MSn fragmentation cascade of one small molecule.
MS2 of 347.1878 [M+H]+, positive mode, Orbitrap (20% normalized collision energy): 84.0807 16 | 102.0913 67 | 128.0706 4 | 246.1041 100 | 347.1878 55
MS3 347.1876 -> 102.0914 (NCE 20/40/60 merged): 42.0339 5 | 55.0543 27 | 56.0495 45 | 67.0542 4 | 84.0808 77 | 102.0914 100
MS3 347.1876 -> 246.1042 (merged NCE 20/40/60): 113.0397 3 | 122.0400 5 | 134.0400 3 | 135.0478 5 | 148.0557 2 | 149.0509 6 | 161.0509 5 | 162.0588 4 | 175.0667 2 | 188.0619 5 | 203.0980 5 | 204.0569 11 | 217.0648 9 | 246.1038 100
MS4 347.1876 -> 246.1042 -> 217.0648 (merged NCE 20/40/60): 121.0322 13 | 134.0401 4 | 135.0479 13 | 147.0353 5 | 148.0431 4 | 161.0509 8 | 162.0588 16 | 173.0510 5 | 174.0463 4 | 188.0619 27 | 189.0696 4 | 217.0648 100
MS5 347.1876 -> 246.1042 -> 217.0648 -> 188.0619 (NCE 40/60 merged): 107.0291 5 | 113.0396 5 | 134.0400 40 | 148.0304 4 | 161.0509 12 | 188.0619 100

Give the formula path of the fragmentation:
C18H24FN4O2+ -(C13H12FN3O)-> C5H12NO+
C18H24FN4O2+ -(C5H11NO)-> C13H13FN3O+ -(C2H5)-> C11H8FN3O+ -(CHO)-> C10H7FN3+
Question: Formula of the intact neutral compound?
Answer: C18H23FN4O2
Question: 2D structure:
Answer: CCCc1c(NC(=O)N2CCC(O)CC2)cnn1-c1cccc(F)c1
